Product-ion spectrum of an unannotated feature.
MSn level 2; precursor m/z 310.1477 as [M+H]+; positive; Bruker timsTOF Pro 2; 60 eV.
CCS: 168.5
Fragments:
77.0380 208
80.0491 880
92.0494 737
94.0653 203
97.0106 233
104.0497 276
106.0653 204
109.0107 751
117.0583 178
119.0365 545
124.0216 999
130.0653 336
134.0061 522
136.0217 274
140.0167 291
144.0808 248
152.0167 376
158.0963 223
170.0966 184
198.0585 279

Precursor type [M+H]+; M(neutral) = 310.1477 - 1.0073 = 309.1404 Da.
Within 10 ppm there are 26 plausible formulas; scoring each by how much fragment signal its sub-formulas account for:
C16H23NO3S +1.8 ppm, 100%
C11H18F3N5O2 -2.7 ppm, 83%
C14H20FN5S -6.2 ppm, 81%
Most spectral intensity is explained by C16H23NO3S; it sits at +1.8 ppm with RDBE 6.
Subformula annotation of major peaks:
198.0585 C9H12NO2S+, loss of C7H12O
152.0167 C7H6NOS+, loss of C9H18O2
140.0167 C6H6NOS+, loss of C10H18O2
134.0061 C7H4NS+, loss of C9H20O3
130.0653 C9H8N+, loss of C7H16O3S
124.0216 C6H6NS+, loss of C10H18O3
109.0107 C6H5S+, loss of C10H19NO3
92.0494 C6H6N+, loss of C10H18O3S
80.0491 C5H6N+, loss of C11H18O3S
Best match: CCS(=O)(=O)c1ccccc1N1CCC2OCCCC2C1 [C16H23NO3S]
